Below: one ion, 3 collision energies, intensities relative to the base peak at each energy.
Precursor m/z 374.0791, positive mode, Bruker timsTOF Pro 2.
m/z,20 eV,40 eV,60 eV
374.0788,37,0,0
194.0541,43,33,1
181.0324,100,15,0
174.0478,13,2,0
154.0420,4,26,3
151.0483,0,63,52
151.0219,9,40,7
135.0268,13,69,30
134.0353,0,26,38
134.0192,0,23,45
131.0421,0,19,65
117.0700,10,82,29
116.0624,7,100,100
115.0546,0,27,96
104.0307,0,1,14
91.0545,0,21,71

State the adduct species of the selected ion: [M+H]+. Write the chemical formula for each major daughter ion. 194.0541 C6H7F3N3O+; 174.0478 C6H6F2N3O+; 151.0483 C5H6F3N2+; 135.0268 C8H7S+; 134.0353 C6H4N3O+; 117.0700 C9H9+; 115.0546 C9H7+; 91.0545 C7H7+. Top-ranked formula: C15H14F3N3O3S. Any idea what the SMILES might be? Cn1ncc(C(F)(F)F)c1C(=O)NC1CCS(=O)(=O)c2ccccc21.
